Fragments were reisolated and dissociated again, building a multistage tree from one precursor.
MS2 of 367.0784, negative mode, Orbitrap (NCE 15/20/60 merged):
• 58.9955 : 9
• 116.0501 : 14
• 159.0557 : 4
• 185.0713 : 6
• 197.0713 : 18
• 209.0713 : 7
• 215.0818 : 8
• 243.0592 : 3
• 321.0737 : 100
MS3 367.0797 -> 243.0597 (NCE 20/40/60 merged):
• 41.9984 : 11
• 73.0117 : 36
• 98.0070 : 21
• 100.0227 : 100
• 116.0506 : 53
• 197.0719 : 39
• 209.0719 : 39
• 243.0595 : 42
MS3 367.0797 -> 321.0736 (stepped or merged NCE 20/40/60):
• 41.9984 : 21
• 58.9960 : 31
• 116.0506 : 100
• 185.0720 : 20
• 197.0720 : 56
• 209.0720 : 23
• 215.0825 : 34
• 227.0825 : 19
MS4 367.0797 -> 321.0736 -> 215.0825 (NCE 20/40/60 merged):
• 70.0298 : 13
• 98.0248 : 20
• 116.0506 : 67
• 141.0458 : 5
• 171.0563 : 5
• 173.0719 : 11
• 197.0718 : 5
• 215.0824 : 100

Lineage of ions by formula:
C16H19N2O4S2- -(C3H8O3S)-> C13H11N2OS-
C16H19N2O4S2- -(CH2O2)-> C15H17N2O2S2- -(C3H6S2)-> C12H11N2O2-
1. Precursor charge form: [M+HCOO]-
2. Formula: C15H18N2O2S2
3. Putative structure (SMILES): O=C(NCC1(O)CSCCSC1)c1cc2ccccc2[nH]1
4. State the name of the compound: N-[(6-hydroxy-1,4-dithiepan-6-yl)methyl]-1H-indole-2-carboxamide
